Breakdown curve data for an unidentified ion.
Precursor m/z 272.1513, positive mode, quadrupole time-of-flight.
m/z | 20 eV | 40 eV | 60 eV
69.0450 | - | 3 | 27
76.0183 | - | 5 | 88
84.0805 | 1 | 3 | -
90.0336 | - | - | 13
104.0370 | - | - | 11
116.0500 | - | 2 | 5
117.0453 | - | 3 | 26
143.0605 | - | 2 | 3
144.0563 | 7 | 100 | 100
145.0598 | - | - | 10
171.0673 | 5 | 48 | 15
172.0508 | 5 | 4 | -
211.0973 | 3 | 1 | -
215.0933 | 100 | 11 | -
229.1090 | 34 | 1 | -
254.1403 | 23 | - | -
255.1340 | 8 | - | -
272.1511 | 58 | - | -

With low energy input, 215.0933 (C11H11N4O+) is the prominent product ion; with high energy input, 144.0563 (C8H6N3+) is.
Adduct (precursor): [M+H]+
For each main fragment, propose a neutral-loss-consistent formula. 254.1403 C14H16N5+; 229.1090 C12H13N4O+; 215.0933 C11H11N4O+; 171.0673 C9H7N4+; 144.0563 C8H6N3+; 117.0453 C7H5N2+; 104.0370 C6H4N2+; 90.0336 C6H4N+
What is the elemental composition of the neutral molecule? C14H17N5O
Elucidated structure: CC1CN(C(=O)c2cc(-n3cccn3)ccn2)CCN1
